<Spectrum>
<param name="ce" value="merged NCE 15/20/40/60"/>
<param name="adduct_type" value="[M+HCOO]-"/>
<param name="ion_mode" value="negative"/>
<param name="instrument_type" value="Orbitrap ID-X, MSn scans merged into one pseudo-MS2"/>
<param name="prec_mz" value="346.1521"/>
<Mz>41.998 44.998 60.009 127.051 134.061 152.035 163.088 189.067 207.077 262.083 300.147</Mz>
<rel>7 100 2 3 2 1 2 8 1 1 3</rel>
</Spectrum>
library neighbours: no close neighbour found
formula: C15H19N5O2
fragments: 300.147 C15H18N5O2-, 189.067 C10H9N2O2-, 41.998 CNO-
neutral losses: CH2O2 (formic acid from the adduct) to 300.147
diagnostic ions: 41.998 = cyanate
smiles: Cc1cn(C)nc1NC(=O)NCCc1cccc(C(N)=O)c1
name: 3-(2-{[(1,4-dimethyl-1H-pyrazol-3-yl)carbamoyl]amino}ethyl)benzamide
